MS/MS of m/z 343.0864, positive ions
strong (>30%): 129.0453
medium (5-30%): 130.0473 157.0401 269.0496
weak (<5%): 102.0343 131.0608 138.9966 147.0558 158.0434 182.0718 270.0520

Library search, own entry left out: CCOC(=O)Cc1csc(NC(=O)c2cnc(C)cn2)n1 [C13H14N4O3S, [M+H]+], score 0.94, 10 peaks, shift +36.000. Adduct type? [M+H]+. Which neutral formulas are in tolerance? C16H14N4O3S (+1.4 ppm), C14H21Cl2FO4 (-2.8 ppm), C9H17F3O10 (+5.1 ppm), C9H16F5N2O4P (+6.8 ppm); 104 CHNOPSFCl formulas within 10 ppm. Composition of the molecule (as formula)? C16H14N4O3S. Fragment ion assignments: 269.0496 C13H9N4OS+, 157.0401 C9H5N2O+, 129.0453 C8H5N2+. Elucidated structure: c1sc(NC(=O)c2cnc3ccccc3n2)nc1CC(=O)OCC. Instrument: Bruker timsTOF Pro 2. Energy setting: 40 eV. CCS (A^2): 182.8.
